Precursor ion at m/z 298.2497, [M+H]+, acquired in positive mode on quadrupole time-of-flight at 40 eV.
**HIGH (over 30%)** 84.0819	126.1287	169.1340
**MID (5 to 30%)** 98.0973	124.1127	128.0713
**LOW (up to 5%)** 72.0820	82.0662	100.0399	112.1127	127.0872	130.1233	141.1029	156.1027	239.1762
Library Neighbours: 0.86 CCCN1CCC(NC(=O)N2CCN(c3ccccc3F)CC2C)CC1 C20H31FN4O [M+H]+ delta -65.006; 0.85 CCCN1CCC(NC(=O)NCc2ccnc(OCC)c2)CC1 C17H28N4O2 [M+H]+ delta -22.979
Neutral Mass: 297.2416
Formula: C16H31N3O2
Precursor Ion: C16H32N3O2+
Fragments: 169.1340 C9H17N2O+, 128.0713 C6H10NO2+, 126.1287 C8H16N+, 124.1127 C8H14N+, 84.0819 C5H10N+
Diagnostic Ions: 84.0819 = tetrahydropyridinium (piperidine type)
Rdbe: 3
Smiles: C1CN(C(=O)NC2CCN(CCC)CC2)CCC1OCC
